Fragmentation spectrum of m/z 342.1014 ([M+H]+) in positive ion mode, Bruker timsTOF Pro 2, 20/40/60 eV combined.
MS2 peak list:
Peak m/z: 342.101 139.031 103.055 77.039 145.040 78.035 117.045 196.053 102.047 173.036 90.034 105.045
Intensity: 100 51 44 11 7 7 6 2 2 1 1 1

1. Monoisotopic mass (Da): 341.0931
2. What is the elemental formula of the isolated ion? C18H17ClN3O2+
3. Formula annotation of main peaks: 145.040 C8H5N2O+, 139.031 C8H8Cl+, 103.055 C8H7+, 78.035 C5H4N+, 77.039 C6H5+
4. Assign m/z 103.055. C8H7+
5. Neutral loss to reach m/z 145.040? C10H12ClNO
6. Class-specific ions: 77.039 = phenyl
7. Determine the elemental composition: C18H16ClN3O2
8. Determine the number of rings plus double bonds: 12
9. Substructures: amide, benzene ring, pyridine, aryl chloride
10. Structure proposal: CN(CCc1ccc(Cl)cc1)C(=O)c1cc(-c2ccccn2)no1
